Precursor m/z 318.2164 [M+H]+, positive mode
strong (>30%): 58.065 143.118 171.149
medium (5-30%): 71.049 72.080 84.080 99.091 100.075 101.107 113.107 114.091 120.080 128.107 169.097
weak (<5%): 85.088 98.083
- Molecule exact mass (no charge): 317.2103
- Anyone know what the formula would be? C18H27N3O2
- Label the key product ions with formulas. 171.149 C9H19N2O+; 143.118 C7H15N2O+; 128.107 C7H14NO+; 101.107 C5H13N2+; 58.065 C3H8N+
- Which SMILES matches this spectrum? Cc1ccc(NC(=O)N2CCCN(C3CCOC3)CC2)cc1C
- MS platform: Orbitrap ID-X
- Collision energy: NCE 60
